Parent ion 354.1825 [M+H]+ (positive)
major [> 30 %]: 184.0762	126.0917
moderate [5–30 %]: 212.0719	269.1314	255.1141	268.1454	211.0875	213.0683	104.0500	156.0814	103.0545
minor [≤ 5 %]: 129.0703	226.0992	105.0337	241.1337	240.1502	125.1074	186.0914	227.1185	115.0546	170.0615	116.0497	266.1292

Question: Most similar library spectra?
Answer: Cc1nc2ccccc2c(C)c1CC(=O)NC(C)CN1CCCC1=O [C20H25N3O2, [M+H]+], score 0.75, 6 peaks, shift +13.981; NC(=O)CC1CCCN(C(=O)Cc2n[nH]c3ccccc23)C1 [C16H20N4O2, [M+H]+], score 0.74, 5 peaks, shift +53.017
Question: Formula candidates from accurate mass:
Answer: C20H23N3O3 (+3.6 ppm), C18H25F2N3S (+4.2 ppm), C12H27N5O5S (+5.5 ppm), C17H24F5NO (-7.3 ppm), C10H24ClF4N7 (+9.7 ppm); 45 CHNOPSFCl formulas within 10 ppm
Question: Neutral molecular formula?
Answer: C20H23N3O3
Question: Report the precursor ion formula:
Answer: C20H24N3O3+
Question: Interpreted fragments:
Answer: 269.1314 C16H17N2O2+, 268.1454 C16H18N3O+, 255.1141 C15H15N2O2+, 212.0719 C13H10NO2+, 211.0875 C13H11N2O+, 184.0762 C12H10NO+, 156.0814 C11H10N+, 126.0917 C7H12NO+
Question: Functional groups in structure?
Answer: amide, lactam, benzene ring, piperazine
Question: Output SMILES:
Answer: c1(-c2ccccc2)nc(C(=O)N2CCN(C)C(=O)C2(C)C)c(C2CC2)o1
Question: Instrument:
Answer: Bruker timsTOF Pro 2
Question: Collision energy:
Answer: 40 eV
